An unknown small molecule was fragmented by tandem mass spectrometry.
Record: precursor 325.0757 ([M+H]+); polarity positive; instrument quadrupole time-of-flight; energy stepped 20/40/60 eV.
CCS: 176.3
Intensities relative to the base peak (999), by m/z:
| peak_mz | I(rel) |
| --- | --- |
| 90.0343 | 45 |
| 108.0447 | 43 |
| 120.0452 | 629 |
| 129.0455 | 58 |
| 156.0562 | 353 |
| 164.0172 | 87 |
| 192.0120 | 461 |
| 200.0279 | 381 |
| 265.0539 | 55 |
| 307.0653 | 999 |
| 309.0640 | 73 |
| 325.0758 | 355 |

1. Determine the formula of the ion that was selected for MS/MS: C16H13N4O2S+
2. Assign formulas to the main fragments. 307.0653 C16H11N4OS+; 265.0539 C14H9N4S+; 192.0120 C9H6NO2S+; 164.0172 C8H6NOS+
3. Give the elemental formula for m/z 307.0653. C16H11N4OS+
4. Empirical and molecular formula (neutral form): C16H12N4O2S
5. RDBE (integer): 13
6. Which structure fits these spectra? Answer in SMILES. Cc1ccc(-c2nc(C(=O)Nc3cccc4cn[nH]c34)cs2)o1
